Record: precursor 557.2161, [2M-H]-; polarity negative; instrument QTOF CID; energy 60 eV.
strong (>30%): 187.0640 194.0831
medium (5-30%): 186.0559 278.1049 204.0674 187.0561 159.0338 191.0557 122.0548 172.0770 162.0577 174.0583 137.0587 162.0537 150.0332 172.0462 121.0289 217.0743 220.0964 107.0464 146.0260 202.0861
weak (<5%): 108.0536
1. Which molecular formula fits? C14H17NO5
2. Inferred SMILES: COc1ccc(C(=O)N(CC(=O)O)C2CC2)c(OC)c1
